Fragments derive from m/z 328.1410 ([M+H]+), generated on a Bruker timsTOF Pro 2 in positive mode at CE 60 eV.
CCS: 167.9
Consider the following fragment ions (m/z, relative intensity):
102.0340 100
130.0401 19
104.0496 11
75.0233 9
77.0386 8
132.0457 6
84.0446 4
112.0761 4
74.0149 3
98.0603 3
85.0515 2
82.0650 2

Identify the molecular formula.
C16H17N5O3
Write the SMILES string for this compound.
N#Cc1ccc(OCC(=O)N2CCOC(Cn3ccnn3)C2)cc1
